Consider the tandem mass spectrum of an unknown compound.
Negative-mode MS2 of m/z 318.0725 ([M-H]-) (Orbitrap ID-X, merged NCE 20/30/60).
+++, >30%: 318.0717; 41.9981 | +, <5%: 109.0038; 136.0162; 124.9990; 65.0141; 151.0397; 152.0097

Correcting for [M-H]-, the parent compound comes out at 318.0725 + 1.0073 = 319.0798 Da.
We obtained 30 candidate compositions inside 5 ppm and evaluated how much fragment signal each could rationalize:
C9H14ClN7O4 +0.6 ppm, 100%
C7H16ClF2N7OS +1.3 ppm, 100%
C12H15F2N3O3S -1.4 ppm, 100%
C14H13N3O6 -2.1 ppm, 100%
Equal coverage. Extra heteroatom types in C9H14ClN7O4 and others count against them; C14H13N3O6 stands (-2.1 ppm, RDBE 10).
Peak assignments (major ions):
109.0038 C4HN2O2-, loss of C10H11NO4
41.9981 CNO-, loss of C13H12N2O5; cyanate
Annotated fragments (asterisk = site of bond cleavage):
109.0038 *c1[nH]c(=O)[nH]c(=O)c1*
We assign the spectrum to S.pombe lumazine synthase-IN-1, formula C14H13N3O6, SMILES COc1ccc(C=Cc2[nH]c(=O)[nH]c(=O)c2[N+](=O)[O-])cc1OC.
